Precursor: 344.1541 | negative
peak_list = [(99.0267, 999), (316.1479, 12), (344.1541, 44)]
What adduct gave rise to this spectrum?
[M-H]-
Formula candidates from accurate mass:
C17H23N5OS (-2.8 ppm), C11H28ClN5O3S (+3.6 ppm), C10H28N5O4PS (+4.1 ppm); 23 CHNOPSFCl formulas within 5 ppm
Formula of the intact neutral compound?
C17H23N5OS
Structural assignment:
CCCc1nnsc1C(=O)NCC1CCN(c2ccncc2)CC1
Instrument:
Orbitrap ID-X
Energy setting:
NCE 15
